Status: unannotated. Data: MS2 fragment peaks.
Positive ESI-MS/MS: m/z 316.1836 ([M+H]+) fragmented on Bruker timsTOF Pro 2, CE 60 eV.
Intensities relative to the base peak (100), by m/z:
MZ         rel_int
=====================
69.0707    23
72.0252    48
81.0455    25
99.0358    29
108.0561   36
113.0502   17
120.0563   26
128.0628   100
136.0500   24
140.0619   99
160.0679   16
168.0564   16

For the [M+H]+ case the neutral comes to 316.1836 - 1.0073 = 315.1763 Da.
Formula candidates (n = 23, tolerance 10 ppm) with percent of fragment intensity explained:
C16H27FNO2P -0.1 ppm, 100%
C15H23F2N3O2 +1.6 ppm, 100%
C18H22FN3O +5.2 ppm, 100%
C15H26FN3OS -5.5 ppm, 97%
Equal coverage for C15H23F2N3O2 and C18H22FN3O in the MS/MS; the formula we report is C15H23F2N3O2 (+1.6 ppm, RDBE 5).
Given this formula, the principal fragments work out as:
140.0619 C6H7FN3+, loss of C9H17FO2
136.0500 C6H6N3O+, loss of C9H18F2O
108.0561 C5H6N3+, loss of C10H18F2O2
99.0358 C4H4FN2+, loss of C11H20FNO2
69.0707 C5H9+, loss of C10H15F2N3O2
Annotated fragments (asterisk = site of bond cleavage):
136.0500 *CC(=O)Nc1c(*)n[nH]c1C
69.0707 *CCC(*)CC
Best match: N-[3-(difluoromethyl)-5-methyl-1H-pyrazol-4-yl]-2-[(2-ethylcyclohexyl)oxy]acetamide (C15H23F2N3O2), SMILES N(C(=O)COC1CCCCC1CC)c1c(C(F)F)n[nH]c1C
